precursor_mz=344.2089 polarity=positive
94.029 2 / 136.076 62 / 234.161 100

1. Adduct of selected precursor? [M+H]+
2. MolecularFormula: C18H25N5O2
3. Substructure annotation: amide, tertiary amine, piperazine
4. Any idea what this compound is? 2-(3-cyclopropyl-1,2,4-oxadiazol-5-yl)-1-methyl-4-[1-(propan-2-yl)-1H-pyrrole-2-carbonyl]piperazine
5. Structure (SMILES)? CC(C)n1cccc1C(=O)N1CCN(C)C(c2nc(C3CC3)no2)C1
6. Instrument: Bruker timsTOF Pro 2
7. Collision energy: 20 eV
8. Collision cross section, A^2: 177.9
